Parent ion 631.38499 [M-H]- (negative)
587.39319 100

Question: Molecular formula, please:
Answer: C36H56O9
Question: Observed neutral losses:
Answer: CO2 (carbon dioxide) to 587.39319
Question: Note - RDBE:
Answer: 9
Question: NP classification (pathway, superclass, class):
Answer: Terpenoids; Triterpenoids
Question: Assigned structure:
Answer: CC1CCC2(C(=O)O)CCC3(C(=O)O)C(=CCC4C5(C)CCC(OC6OC(C)C(O)C(O)C6O)C(C)(C)C5CCC43C)C2C1C
Question: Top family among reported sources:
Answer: Rubiaceae
Question: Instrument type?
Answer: Orbitrap ID-X
Question: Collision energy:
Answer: merged NCE 15/20/60
